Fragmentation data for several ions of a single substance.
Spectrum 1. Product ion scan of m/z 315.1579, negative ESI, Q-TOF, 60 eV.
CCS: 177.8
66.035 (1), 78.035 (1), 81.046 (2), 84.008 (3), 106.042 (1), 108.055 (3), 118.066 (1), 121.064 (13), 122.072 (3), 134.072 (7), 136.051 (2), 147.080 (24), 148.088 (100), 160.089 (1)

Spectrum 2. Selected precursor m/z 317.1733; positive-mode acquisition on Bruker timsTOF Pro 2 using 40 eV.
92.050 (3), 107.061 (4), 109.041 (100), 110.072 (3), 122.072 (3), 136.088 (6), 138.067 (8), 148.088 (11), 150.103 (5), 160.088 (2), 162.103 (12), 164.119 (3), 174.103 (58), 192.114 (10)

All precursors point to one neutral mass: 316.1652 from 315.1579 as [M-H]-; 316.1660 from 317.1733 as [M+H]+.
{"formula": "C15H20N6O2", "fragments": "from the [M-H]- precursor, 148.088 C8H10N3-, 134.072 C7H8N3-, 108.055 C5H6N3-", "smiles": "c1(C2CC2)n[nH]c(C2CCC(CNC(=O)c3ccnn3C)O2)n1", "name": "N-{[(2R,5S)-5-(3-cyclopropyl-1H-1,2,4-triazol-5-yl)oxolan-2-yl]methyl}-1-methyl-1H-pyrazole-5-carboxamide"}
